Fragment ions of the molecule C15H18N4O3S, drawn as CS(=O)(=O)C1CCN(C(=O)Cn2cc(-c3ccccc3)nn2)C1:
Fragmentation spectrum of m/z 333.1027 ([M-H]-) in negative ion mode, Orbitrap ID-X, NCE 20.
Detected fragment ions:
[
63.9618:10
78.9853:100
118.0657:3
172.0761:3
173.0713:9
333.1022:4
]
